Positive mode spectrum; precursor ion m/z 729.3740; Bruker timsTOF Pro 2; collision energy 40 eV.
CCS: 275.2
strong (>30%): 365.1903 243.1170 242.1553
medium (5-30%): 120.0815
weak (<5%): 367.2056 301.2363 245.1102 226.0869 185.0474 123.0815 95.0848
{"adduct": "[2M+H]+", "formula": "C19H28N2O3S", "groups": "amide, sulfonamide, benzene ring", "smiles": "CC(C)NS(=O)(=O)Cc1ccccc1CNC(=O)C1CC2CCC1C2"}
